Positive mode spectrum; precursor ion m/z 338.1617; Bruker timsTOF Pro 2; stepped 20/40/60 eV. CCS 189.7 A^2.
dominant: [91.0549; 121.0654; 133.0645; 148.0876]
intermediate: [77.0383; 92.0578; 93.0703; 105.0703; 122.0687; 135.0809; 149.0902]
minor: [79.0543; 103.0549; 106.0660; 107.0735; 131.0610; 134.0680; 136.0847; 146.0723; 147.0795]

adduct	[M+H]+
formula	C18H19N5O2
smiles	c1cc(C)c(-n2cnnn2)cc1NC(=O)CCc1ccccc1OC
